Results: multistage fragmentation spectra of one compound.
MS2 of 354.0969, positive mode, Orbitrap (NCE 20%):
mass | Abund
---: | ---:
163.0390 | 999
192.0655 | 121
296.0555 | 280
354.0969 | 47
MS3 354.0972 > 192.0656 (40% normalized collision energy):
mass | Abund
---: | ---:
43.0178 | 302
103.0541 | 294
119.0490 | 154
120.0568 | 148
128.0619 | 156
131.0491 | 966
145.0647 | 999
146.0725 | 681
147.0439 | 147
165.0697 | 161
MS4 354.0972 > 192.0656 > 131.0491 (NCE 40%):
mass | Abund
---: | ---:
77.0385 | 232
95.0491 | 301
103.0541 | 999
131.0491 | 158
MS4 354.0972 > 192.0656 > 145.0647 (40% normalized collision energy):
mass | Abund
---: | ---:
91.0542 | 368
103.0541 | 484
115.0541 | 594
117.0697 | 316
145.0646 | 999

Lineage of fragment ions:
C19H16NO6+ -(C9H6O3)-> C10H10NO3+ -(CH3NO2)-> C9H7O+
C19H16NO6+ -(C9H6O3)-> C10H10NO3+ -(HNO2)-> C10H9O+
ADDUCT	[M+H]+
FORMULA	C19H15NO6
SMILES	CC(=O)CC(c1ccc([N+](=O)[O-])cc1)c1c(O)c2ccccc2oc1=O
NAME	Acenocoumarol
